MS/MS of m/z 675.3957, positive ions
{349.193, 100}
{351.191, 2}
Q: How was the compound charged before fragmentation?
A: [2M+Na]+
Q: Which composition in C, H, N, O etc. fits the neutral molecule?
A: C17H30N2O2S
Q: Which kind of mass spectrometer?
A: Bruker timsTOF Pro 2
Q: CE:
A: 40 eV
Q: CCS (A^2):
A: 254.6
